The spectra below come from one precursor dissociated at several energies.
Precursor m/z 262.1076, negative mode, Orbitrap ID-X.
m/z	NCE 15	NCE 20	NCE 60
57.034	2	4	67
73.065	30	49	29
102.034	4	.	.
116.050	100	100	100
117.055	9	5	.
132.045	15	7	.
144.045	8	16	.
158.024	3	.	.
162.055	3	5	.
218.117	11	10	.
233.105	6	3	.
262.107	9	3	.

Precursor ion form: [M-H]-
Based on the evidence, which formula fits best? C14H17NO4
What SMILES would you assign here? CC(C)(C)OC(=O)N1Cc2ccccc2C1C(=O)O
